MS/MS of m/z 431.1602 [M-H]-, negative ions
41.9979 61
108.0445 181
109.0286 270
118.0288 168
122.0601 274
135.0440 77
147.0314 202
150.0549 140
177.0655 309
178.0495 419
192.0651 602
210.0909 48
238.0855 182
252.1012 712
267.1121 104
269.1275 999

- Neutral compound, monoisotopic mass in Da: 432.1685
- Predicted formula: C25H24N2O5
- Main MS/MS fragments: 269.1275 C16H17N2O2-, 252.1012 C16H14NO2-, 192.0651 C10H10NO3-, 178.0495 C9H8NO3-, 177.0655 C9H9N2O2-
- Structural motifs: amide, methoxy, benzene ring
- Assigned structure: COc1cccc(NC(=O)C(Cc2ccccc2)NC(=O)C2COc3ccccc3O2)c1
- What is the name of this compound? EiM08-08788
- Instrument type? Orbitrap ID-X
- CE: NCE 30%
